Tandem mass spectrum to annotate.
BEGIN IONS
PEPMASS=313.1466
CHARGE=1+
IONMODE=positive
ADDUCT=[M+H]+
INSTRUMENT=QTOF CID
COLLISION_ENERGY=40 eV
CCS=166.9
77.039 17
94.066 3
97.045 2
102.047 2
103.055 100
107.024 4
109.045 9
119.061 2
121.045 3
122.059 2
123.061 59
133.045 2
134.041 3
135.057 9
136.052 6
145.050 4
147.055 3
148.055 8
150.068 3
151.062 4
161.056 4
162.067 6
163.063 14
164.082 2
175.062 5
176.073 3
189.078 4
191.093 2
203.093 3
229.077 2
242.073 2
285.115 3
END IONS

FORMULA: C17H17FN4O
NAME: N-cyclopropyl-N-[2-(3-fluorophenyl)ethyl]-3-methyl-[1,2]oxazolo[5,4-d]pyrimidin-4-amine
SMILES: n1cnc(N(CCc2cccc(F)c2)C2CC2)c2c(C)noc12
